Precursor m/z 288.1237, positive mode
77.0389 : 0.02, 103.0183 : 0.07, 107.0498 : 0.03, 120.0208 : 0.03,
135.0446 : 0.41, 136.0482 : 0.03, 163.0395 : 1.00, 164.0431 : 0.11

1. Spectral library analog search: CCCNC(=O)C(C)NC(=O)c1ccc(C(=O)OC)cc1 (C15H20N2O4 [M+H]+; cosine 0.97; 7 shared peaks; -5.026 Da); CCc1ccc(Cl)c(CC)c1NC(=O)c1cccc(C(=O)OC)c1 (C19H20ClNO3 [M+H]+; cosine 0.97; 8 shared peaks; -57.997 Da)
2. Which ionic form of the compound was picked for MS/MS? [M+H-NH3]+
3. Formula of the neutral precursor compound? C16H20N2O4
4. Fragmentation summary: 163.0395 C9H7O3+, 135.0446 C8H7O2+, 103.0183 C7H3O+
5. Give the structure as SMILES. COC(=O)c1cccc(C(=O)N2CCCCC2CC(N)=O)c1
6. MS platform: Bruker timsTOF Pro 2
7. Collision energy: 40 eV
8. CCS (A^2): 166.4
